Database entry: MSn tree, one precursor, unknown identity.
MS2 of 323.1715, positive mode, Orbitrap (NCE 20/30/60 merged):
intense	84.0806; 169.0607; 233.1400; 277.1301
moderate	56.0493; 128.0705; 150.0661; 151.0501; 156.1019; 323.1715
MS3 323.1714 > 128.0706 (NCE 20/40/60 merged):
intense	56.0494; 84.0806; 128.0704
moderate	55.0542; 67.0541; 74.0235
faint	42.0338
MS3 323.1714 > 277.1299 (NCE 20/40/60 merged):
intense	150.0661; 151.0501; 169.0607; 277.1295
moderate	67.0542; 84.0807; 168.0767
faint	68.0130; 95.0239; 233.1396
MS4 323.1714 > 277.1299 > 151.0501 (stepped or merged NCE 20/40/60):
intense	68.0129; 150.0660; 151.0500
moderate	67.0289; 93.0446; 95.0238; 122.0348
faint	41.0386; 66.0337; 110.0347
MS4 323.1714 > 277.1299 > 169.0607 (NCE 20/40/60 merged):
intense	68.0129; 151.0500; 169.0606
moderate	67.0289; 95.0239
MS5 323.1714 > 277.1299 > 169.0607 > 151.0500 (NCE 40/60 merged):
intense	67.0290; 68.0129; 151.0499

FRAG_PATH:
C15H23N4O4+ -(C9H13N3O2)-> C6H10NO2+
C15H23N4O4+ -(C2H6O)-> C13H17N4O3+ -(C6H10N2O)-> C7H7N2O2+
C15H23N4O4+ -(C2H6O)-> C13H17N4O3+ -(C6H8N2)-> C7H9N2O3+ -(H2O)-> C7H7N2O2+
{"adduct": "[M+H]+", "formula": "C15H22N4O4", "smiles": "CCOC(=O)N1CCC(NC(=O)c2cc3n(n2)CCCO3)CC1"}
